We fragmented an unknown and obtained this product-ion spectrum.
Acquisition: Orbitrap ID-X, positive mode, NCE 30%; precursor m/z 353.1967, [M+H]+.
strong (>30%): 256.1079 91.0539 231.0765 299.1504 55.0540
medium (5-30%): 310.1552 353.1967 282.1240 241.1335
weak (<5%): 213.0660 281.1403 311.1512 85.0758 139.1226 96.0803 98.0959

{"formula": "C20H24N4O2", "smiles": "O=C(c1cnc(OCc2ccccc2)cn1)N1CCN(CC2CC2)CC1"}
